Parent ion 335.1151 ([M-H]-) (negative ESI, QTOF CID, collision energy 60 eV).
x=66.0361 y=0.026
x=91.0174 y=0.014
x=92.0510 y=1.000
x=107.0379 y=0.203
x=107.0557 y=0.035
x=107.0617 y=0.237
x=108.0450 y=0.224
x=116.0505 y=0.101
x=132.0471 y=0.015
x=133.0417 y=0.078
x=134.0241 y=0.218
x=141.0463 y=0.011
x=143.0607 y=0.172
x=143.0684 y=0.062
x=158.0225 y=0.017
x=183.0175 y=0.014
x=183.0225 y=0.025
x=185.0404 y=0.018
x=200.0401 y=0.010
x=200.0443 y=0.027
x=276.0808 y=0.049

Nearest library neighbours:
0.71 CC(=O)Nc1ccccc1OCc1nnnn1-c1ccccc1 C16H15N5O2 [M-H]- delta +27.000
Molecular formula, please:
C18H16N4O3
What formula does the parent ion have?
C18H15N4O3-
Any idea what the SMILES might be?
NC(=O)COc1cccc(NC(=O)c2cnn(-c3ccccc3)c2)c1
